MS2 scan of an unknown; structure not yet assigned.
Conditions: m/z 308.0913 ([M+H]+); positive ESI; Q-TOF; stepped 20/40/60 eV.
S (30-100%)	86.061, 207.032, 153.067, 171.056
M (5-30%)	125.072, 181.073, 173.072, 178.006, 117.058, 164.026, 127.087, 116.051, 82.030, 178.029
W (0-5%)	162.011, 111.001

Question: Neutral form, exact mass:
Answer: 307.0836
Question: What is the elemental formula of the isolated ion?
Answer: C13H15ClN5O2+
Question: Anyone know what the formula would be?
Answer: C13H14ClN5O2
Question: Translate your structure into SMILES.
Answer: CN(C)C(=O)Cn1cc(C(=O)Nc2cccc(Cl)c2)nn1
